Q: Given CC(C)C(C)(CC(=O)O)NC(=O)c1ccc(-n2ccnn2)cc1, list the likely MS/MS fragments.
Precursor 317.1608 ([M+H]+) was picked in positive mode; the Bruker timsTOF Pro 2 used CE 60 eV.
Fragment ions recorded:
mz,intensity,formula
75.024,22,C6H3+
77.039,25,C6H5+
78.047,17,C6H6+
89.039,19,C7H5+
90.047,10,
91.055,88,C7H7+
92.052,18,
103.018,58,C7H3O+
105.034,10,C7H5O+
106.066,15,C7H8N+
116.050,23,C8H6N+
117.057,51,C8H7N+
118.065,15,C8H8N+
120.045,15,C7H6NO+
145.064,100,
147.056,22,
189.078,41,C9H9N4O+
Collision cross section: 187.7
